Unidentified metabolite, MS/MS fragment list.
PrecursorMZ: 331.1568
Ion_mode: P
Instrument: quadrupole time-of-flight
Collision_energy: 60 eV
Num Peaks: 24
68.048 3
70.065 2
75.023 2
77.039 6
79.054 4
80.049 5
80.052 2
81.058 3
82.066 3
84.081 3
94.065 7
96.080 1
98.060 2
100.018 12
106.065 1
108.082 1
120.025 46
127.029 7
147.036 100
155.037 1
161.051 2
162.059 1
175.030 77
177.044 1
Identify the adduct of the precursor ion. [M+H]+. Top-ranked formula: C17H19FN4O2. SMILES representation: O=C(NCC1CN(C2CC2)CCO1)c1cc2nccnc2cc1F.
